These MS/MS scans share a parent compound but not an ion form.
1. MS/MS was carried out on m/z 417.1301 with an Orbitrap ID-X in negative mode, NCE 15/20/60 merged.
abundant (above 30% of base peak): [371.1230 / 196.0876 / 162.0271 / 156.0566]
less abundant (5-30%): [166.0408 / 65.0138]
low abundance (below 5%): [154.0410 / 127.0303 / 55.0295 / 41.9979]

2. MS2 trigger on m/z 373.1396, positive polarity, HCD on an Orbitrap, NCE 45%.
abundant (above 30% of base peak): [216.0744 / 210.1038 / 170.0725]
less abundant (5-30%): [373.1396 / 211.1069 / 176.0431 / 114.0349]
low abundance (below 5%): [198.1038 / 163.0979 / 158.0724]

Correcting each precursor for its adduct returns 372.1319 from 417.1301 as [M+HCOO]-, 372.1323 from 373.1396 as [M+H]+.
Anyone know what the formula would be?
C15H16F4N6O
Main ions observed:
from the [M+HCOO]- precursor, 156.0566 C9H6N3-, 127.0303 C8H3N2-, 41.9979 CNO-
Top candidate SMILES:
Cc1nc(N(C)CC2CN(c3cc(C(F)(F)F)ncn3)C2)[nH]c(=O)c1F
